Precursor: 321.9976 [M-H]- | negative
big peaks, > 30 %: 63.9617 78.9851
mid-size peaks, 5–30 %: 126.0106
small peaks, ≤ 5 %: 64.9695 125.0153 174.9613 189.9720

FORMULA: C11H14ClNO4S2
NAME: 4-chloro-N-(3-methyl-1,1-dioxothiolan-3-yl)benzenesulfonamide
SMILES: CC1(NS(=O)(=O)c2ccc(Cl)cc2)CCS(=O)(=O)C1
INSTRUMENT: Orbitrap ID-X
COLLISION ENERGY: NCE 60
